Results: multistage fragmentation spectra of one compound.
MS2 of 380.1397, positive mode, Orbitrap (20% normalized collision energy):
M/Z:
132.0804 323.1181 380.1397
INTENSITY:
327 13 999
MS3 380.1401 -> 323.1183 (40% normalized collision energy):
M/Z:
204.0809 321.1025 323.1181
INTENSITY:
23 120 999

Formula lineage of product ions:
C24H18N3O2+ -(C2H3NO)-> C22H15N2O+
Which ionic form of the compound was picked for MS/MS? [M+H]+. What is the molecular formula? C24H17N3O2. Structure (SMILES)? CN1C(=O)c2ccccc2-n2c(nc3ccccc3c2=O)C1=Cc1ccccc1. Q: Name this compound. Benzomalvin B.
